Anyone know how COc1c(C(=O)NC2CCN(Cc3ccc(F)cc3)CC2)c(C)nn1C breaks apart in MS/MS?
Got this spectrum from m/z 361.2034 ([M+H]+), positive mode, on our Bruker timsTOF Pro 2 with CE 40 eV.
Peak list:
109.0452 (100%) [C7H6F+]  96.0812 (32%) [C6H10N+]  138.0668 (22%)  139.0504 (14%) [C6H7N2O2+]  70.0656 (9%) [C4H8N+]  222.1225 (9%) [C11H16N3O2+]  98.0967 (8%) [C6H12N+]  208.1088 (6%) [C10H14N3O2+]
